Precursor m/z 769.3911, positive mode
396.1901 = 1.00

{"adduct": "[2M+Na]+", "formula": "C20H27N3O4", "rdbe": "9", "smiles": "CN(CC(=O)N1CCOCC1)C(=O)C1CCCN1C(=O)Cc1ccccc1", "instrument": "Bruker timsTOF Pro 2", "collision_energy": "60 eV", "ccs": "264.5"}
